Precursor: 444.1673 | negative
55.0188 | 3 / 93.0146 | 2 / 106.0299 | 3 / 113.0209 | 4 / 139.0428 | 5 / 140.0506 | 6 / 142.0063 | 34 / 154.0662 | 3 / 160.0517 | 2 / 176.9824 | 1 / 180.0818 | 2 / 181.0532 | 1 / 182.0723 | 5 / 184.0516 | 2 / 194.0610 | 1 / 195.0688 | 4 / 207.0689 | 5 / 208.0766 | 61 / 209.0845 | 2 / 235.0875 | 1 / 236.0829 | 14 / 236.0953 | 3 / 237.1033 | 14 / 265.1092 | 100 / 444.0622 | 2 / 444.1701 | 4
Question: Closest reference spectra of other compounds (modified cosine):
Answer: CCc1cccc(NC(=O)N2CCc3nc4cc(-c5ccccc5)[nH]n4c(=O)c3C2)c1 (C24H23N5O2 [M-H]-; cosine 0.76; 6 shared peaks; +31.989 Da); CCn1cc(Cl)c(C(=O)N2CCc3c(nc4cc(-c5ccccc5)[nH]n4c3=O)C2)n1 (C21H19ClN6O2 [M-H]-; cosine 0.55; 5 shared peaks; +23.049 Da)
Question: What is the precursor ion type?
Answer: [M-H]-
Question: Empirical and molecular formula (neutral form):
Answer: C24H23N5O4
Question: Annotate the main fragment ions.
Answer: 265.1092 C15H13N4O-, 237.1033 C15H13N2O-, 236.0829 C14H10N3O-, 182.0723 C11H8N3-, 55.0188 C3H3O-
Question: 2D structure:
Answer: COc1cc(NC(=O)N2CCc3c(nc4cc(-c5ccccc5)[nH]n4c3=O)C2)cc(OC)c1
Question: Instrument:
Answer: Orbitrap ID-X, MSn scans merged into one pseudo-MS2
Question: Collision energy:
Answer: stepped or merged NCE 20/40/45/60
